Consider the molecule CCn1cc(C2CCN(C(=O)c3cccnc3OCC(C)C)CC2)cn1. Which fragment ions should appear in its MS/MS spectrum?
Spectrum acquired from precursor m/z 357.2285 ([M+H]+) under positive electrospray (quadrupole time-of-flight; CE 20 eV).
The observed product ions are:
intense, over 30%: 301.167 [C16H21N4O2+]
moderate, 5 to 30%: 180.150 [C10H18N3+], 178.087 [C10H12NO2+], 122.024 [C6H4NO2+], 357.229 [C20H29N4O2+]
